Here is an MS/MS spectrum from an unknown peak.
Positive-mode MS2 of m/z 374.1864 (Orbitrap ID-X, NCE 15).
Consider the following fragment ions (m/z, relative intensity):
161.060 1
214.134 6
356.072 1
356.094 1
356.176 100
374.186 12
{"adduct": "[M+H]+", "precursor_ion": "C23H24N3O2+", "neutral_losses": "H2O (water) to 356.176", "formula": "C23H23N3O2", "rdbe": "14", "groups": "amide, ketone, benzene ring, imidazole", "smiles": "O=C(CCC(=O)c1ccccc1)Nc1ccccc1-c1cn2c(n1)CCCC2"}
